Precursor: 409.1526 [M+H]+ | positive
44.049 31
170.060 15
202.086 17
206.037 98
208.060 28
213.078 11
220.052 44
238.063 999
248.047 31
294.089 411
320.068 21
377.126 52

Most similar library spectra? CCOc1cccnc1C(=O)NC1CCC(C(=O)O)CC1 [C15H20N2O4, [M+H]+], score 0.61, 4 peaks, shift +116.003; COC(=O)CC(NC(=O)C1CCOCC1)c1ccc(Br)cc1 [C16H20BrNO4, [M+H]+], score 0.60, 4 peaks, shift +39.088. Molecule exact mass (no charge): 408.1452. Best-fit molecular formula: C20H25ClN2O5. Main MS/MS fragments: 377.126 C19H22ClN2O4+; 294.089 C15H17ClNO3+; 238.063 C12H13ClNO2+; 220.052 C12H11ClNO+; 206.037 C11H9ClNO+. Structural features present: ester; methoxy; primary amine; benzene ring; aryl chloride. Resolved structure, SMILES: CCOC(=O)C1=C(COCCN)NC(C)=C(C(=O)OC)C1c1ccccc1Cl. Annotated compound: Levamlodipine. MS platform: Orbitrap ID-X. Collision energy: NCE 20.
